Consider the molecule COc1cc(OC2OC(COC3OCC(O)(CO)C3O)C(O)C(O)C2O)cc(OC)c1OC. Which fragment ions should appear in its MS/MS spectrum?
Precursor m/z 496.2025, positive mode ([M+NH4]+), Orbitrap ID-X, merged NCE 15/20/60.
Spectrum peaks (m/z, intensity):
abundant (over 30%): 153.0549 [C8H9O3+], 185.0811 [C9H13O4+]. less abundant (5 to 30%): 125.0598 [C7H9O2+], 154.0626 [C8H10O3+], 209.0813 [C11H13O4+], 227.0919 [C11H15O5+], 281.1026 [C14H17O6+], 317.1235 [C14H21O8+].
